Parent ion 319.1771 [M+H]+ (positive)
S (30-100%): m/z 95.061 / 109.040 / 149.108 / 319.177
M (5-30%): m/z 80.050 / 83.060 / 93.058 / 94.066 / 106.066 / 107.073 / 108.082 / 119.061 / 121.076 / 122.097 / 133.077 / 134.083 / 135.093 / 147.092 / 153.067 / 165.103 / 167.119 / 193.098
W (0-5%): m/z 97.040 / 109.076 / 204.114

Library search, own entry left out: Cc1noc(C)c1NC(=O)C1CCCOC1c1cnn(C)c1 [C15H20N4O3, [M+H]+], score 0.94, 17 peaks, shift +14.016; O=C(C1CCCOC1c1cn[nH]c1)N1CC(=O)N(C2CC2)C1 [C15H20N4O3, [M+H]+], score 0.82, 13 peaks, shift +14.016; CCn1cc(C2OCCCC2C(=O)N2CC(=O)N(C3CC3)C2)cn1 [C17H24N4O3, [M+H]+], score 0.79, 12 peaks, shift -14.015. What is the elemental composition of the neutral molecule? C16H22N4O3. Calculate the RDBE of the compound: 8. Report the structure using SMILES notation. C(C)c1onc(C)c1NC(=O)C1CCCOC1c1cnn(C)c1. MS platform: Bruker timsTOF Pro 2. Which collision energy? 20/40/60 eV combined. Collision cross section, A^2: 181.2.
